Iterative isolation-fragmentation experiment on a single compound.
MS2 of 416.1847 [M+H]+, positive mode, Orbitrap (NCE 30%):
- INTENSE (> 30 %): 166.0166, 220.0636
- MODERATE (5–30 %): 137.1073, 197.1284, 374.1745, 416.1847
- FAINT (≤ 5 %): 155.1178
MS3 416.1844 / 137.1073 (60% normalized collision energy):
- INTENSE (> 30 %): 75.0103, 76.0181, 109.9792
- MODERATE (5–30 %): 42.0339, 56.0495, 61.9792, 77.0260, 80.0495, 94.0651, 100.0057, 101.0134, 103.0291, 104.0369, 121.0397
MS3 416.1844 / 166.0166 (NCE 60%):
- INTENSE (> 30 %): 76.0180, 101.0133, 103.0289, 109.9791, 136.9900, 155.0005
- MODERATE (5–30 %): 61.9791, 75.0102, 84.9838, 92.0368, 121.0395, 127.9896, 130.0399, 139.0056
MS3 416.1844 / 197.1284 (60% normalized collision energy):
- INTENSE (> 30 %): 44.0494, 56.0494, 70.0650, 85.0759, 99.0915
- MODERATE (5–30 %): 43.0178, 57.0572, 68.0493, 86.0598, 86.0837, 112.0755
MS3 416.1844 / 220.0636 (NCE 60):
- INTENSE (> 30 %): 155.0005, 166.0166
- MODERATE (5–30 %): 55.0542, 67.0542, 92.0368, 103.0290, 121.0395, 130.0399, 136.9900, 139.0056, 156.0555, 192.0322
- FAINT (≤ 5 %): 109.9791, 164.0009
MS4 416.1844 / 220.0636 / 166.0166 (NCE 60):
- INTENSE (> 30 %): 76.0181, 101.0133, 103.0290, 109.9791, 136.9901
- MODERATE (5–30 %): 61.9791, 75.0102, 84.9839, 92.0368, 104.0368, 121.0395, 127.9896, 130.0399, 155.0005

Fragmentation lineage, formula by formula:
C21H27ClN5O2+, minus C13H14ClN3O2 gives C8H13N2+
C21H27ClN5O2+, minus C14H22N2O2 gives C7H5ClN3+
C21H27ClN5O2+, minus C11H10ClN3 gives C10H17N2O2+
C21H27ClN5O2+, minus C10H16N2O2 gives C11H11ClN3+, minus C4H6 gives C7H5ClN3+
{"formula": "C21H26ClN5O2", "smiles": "CC(=O)N1CCN(CC#CCOC2CCN(c3ncc(C#N)cc3Cl)CC2)CC1", "name": "6-(4-{[4-(4-acetylpiperazin-1-yl)but-2-yn-1-yl]oxy}piperidin-1-yl)-5-chloropyridine-3-carbonitrile"}
